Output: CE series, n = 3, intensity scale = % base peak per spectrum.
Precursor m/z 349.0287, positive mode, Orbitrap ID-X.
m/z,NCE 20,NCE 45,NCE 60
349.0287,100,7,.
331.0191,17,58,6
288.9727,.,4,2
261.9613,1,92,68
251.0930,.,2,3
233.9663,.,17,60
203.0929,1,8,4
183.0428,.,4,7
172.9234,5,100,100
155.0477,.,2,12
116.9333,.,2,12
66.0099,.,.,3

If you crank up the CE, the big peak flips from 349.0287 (C14H14BrN4O2+) to 172.9234 (C5H2BrO2+).
Determine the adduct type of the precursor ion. [M+H]+. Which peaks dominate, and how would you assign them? 331.0191 C14H12BrN4O+; 172.9234 C5H2BrO2+; 116.9333 C3H2Br+. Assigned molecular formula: C14H13BrN4O2. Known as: 5-BROMO-N-[2-(PROPAN-2-YL)-[1,2,4]TRIAZOLO[1,5-A]PYRIDIN-8-YL]FURAN-2-CARBOXAMIDE. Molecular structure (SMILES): CC(C)c1nc2c(NC(=O)c3ccc(Br)o3)cccn2n1.
